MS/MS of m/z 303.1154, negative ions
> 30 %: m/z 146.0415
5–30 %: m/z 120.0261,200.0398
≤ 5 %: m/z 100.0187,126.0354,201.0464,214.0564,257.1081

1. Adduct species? [M-H]-
2. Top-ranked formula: C16H17FN2O3
3. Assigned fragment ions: 201.0464 C11H6FN2O-, 200.0398 C11H5FN2O-, 146.0415 C9H5FN-
4. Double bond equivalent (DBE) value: 9
5. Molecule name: 2-[(5-fluoroisoquinolin-8-yl)formamido]-4-methylpentanoic acid
6. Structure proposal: CC(C)CC(NC(=O)c1ccc(F)c2ccncc12)C(=O)O
7. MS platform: Bruker timsTOF Pro 2
8. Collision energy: 40 eV
9. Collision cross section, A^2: 174.8
